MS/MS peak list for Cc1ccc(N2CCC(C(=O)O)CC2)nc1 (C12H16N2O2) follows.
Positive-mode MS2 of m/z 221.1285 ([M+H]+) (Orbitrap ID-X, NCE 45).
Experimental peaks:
- Large, 30-100%: 121.0759 [C7H9N2+]
- Medium, 5-30%: 173.1074 [C11H13N2+],175.1230 [C11H15N2+],147.0916 [C9H11N2+],203.1178 [C12H15N2O+],109.0759 [C6H9N2+],185.1074 [C12H13N2+],151.0501,110.0599 [C6H8NO+]
- Small, 0-5%: 55.0541 [C4H7+],221.1285 [C12H17N2O2+],159.0916 [C10H11N2+],67.0541 [C5H7+],219.1127,95.0490 [C6H7O+]
